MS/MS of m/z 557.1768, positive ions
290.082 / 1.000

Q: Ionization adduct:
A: [2M+Na]+
Q: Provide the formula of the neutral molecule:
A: C13H17NO3S
Q: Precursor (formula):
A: C26H34N2NaO6S2+
Q: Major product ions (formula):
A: 290.082 C13H17NNaO3S+
Q: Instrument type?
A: Bruker timsTOF Pro 2
Q: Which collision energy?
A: stepped 20/40/60 eV
Q: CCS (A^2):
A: 223.3
